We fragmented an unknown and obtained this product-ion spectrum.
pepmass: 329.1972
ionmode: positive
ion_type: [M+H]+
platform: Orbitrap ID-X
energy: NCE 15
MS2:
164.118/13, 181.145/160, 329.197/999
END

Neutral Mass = 328.1899
Precursor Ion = C18H25N4O2+
Fragments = 181.145 C9H17N4+
Formula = C18H24N4O2
Rdbe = 9
Groups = amide; phenol; benzene ring; piperidine; imidazole
Smiles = CCc1ccc(O)c(C(=O)NC2CCN(c3nccn3C)CC2)c1
